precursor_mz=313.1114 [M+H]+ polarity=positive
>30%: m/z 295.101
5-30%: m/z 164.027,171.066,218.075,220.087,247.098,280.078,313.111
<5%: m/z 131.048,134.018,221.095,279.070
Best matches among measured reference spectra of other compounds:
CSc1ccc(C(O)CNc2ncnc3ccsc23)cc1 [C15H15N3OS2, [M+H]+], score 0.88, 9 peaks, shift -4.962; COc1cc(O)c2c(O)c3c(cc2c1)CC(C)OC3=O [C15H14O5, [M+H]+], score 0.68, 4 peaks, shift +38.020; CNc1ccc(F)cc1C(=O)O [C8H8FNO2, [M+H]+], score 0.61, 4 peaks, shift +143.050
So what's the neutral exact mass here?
312.1045
From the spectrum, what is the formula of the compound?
C16H16N4OS
What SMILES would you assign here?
CSc1ccc(C(O)CNc2ncnc3ncccc23)cc1
Instrument:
Orbitrap ID-X
Collision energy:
stepped or merged NCE 15/20/30/60
